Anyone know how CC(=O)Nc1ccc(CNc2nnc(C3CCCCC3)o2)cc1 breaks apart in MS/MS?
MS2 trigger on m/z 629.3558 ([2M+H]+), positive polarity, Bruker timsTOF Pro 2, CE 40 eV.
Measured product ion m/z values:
106.0663 14 C7H8N+
148.0764 100 C9H10NO+
168.1155 2
315.1805 25 C17H23N4O2+
CCS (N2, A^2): 250.8
